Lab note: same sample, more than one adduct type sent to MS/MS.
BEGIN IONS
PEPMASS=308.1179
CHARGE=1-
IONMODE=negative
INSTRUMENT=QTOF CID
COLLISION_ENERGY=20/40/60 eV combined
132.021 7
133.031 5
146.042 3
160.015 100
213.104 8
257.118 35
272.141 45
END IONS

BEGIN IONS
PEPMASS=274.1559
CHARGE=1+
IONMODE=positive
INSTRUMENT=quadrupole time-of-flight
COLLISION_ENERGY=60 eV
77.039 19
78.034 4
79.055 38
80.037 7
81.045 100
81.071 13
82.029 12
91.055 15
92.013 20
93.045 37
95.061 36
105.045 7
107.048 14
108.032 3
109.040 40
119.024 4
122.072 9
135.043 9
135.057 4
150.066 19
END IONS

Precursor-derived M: 273.1485 from 308.1179 as [M+Cl]-; 273.1486 from 274.1559 as [M+H]+.
1. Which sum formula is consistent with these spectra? C15H19N3O2
2. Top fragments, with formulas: from the [M+H]+ precursor, 150.066 C7H8N3O+, 93.045 C5H5N2+, 91.055 C7H7+, 79.055 C6H7+, 77.039 C6H5+
3. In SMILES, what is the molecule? Cc1noc2ncc(NC(=O)CCC3CCCC3)cc12
